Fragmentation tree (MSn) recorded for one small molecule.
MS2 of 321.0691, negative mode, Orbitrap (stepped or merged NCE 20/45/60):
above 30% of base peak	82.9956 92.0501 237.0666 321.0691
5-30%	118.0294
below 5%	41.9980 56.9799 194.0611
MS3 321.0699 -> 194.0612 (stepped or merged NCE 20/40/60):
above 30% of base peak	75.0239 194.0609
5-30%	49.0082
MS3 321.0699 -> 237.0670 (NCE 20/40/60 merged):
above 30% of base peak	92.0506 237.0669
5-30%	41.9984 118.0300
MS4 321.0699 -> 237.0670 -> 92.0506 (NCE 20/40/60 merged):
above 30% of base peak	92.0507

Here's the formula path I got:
C18H13N2O2S- -(C5H5NOS)-> C13H8NO-
C18H13N2O2S- -(C4H4S)-> C14H9N2O2- -(C8H3NO2)-> C6H6N-
{"adduct": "[M-H]-", "formula": "C18H14N2O2S", "name": "N-[4-(phenylcarbamoyl)phenyl]thiophene-2-carboxamide", "smiles": "O=C(Nc1ccccc1)c1ccc(NC(=O)c2cccs2)cc1"}
